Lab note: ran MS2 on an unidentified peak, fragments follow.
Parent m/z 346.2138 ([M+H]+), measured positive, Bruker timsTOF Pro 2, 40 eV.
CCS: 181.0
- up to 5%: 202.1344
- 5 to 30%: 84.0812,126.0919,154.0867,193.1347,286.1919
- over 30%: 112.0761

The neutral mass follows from [M+H]+ as 346.2138 - 1.0073 = 345.2065 Da.
Candidates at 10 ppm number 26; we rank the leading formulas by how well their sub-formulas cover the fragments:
C19H27N3O3 +3.7 ppm, 100%
C16H28FN3O4 +0.4 ppm, 97%
C14H28ClN7O +6.2 ppm, 97%
Record: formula C19H27N3O3; mass accuracy +3.7 ppm; RDBE 8; chosen by fragment support.
Product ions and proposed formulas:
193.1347 C11H17N2O+, loss of C8H11NO2
154.0867 C8H12NO2+, loss of C11H16N2O
126.0919 C7H12NO+, loss of C12H16N2O2
112.0761 C6H10NO+, loss of C13H18N2O2
84.0812 C5H10N+, loss of C14H18N2O3; tetrahydropyridinium (piperidine type)
Substructures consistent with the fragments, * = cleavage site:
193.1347 *Nc1cccc(NC(=O)C(C)(C)C)c1
154.0867 *C(=O)C1CCCN(C(C)=O)C1
126.0919 *C1CCCN(C(C)=O)C1
84.0812 *C1CCCN(*)C1
Correct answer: CC(=O)N1CCCC(C(=O)Nc2cccc(NC(=O)C(C)(C)C)c2)C1 with formula C19H27N3O3
